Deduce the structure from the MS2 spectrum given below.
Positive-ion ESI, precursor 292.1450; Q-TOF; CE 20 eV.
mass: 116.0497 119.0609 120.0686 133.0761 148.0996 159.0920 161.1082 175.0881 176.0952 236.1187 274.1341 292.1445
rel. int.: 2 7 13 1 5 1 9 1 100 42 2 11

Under [M+H]+, neutral M equals 292.1450 - 1.0073 = 291.1377 Da.
Accurate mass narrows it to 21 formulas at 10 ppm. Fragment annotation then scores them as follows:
C18H17N3O +1.9 ppm, 100%
C8H15F2N9O +3.3 ppm, 99%
C16H22NO2P -3.8 ppm, 85%
C11H14FN9 +7.2 ppm, 98%
C18H17N3O (+1.9 ppm, RDBE 12) gives the best fit to the product ions.
How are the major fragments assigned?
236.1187 C15H14N3+, loss of C3H4O
176.0952 C10H12N2O+, loss of C8H6N
161.1082 C10H13N2+, loss of C8H5NO
148.0996 C9H12N2+, loss of C9H6NO
120.0686 C7H8N2+, loss of C11H10NO
119.0609 C7H7N2+, loss of C11H11NO
For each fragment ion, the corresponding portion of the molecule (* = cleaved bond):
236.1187 *CN(Cc1cccc(C#N)c1)c1ccccc1N*
176.0952 *N1CC(C)C(=O)Nc2ccccc21
This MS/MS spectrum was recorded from CC1CN(Cc2cccc(C#N)c2)c2ccccc2NC1=O, which has the formula C18H17N3O.
